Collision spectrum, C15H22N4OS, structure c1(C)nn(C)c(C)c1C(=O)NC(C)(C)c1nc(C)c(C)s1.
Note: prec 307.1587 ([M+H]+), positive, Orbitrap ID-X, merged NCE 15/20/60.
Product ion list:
307.1598 9 C15H23N4OS+
158.0600 3
154.0683 100 C8H12NS+
137.0708 48 C7H9N2O+
114.0370 4 C5H8NS+
87.0260 18
58.9947 2
55.0540 3
53.0384 8
44.9792 2
